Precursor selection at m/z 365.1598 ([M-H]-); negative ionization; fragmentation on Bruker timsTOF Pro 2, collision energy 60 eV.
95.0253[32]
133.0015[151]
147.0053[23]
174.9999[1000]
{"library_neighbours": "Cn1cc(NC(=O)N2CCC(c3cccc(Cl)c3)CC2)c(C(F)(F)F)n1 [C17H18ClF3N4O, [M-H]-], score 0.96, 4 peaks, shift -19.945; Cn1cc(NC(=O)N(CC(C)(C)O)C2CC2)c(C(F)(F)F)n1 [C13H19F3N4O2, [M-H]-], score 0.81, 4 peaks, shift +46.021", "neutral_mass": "366.1667", "candidate_formulas": "C18H21F3N4O (+0.9 ppm), C12H23F5N4O3 (-5.3 ppm), C13H24F2N6O2S (+5.8 ppm); 66 CHNOPSFCl formulas within 10 ppm", "formula": "C18H21F3N4O", "fragments": "133.0015 C4F3N2-", "smiles": "Cn1cc(NC(=O)N2CCC(Cc3ccccc3)CC2)c(C(F)(F)F)n1"}
